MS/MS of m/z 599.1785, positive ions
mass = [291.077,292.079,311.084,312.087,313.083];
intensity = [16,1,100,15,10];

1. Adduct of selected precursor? [2M+Na]+
2. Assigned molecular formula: C12H17FN2O3S
3. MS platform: Bruker timsTOF Pro 2
4. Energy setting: 40 eV
5. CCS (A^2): 221.9
